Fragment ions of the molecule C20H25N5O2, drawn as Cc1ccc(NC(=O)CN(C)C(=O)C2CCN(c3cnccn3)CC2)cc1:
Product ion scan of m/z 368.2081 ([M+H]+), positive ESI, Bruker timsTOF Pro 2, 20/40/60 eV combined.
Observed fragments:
- major, > 30 %: 108.0558, 162.1032, 190.0979, 261.1351
- moderate, 5–30 %: 134.0718, 172.0877, 368.2086
- minor, ≤ 5 %: 79.0291, 146.0720, 160.0875
CCS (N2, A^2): 180.8
